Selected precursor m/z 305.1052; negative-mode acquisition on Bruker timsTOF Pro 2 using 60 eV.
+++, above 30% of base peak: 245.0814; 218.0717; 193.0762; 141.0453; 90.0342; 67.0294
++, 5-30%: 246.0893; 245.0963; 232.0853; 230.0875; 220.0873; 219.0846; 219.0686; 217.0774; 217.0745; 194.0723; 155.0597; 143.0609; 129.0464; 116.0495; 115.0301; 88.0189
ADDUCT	[M-H]-
FORMULA	C17H14N4O2
FRAGMENTS	245.0814 C15H9N4-; 217.0745 C10H9N4O2-; 193.0762 C13H9N2-; 90.0342 C6H4N-; 67.0294 C3H3N2-
SMILES	c1ccccc1-c1ncc(C(=O)O)c(C=Cc2ccnn2C)n1
